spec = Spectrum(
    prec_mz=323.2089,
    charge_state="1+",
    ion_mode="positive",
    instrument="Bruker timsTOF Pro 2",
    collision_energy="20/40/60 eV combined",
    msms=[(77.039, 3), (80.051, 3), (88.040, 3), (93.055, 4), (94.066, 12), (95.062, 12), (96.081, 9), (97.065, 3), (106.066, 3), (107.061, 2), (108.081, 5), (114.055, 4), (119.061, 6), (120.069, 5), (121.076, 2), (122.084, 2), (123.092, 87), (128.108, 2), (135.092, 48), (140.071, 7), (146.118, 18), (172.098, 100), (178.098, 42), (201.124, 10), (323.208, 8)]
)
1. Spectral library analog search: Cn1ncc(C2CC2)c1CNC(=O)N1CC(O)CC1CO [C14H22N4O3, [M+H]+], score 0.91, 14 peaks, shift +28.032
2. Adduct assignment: [M+H]+
3. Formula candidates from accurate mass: C15H31ClN2O3 (-2.2 ppm), C16H26N4O3 (+3.5 ppm), C14H28F2N4S (+4.2 ppm), C11H27ClN8O (+6.2 ppm), C11H24F2N8O (-7.7 ppm); 18 CHNOPSFCl formulas within 10 ppm
4. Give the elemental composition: C16H26N4O3
5. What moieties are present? alcohol; methoxy; urea; pyrrolidine; pyrazole
6. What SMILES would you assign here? COC1CN(C(=O)NCc2c(C3CC3)cnn2C)C(C)(CO)C1
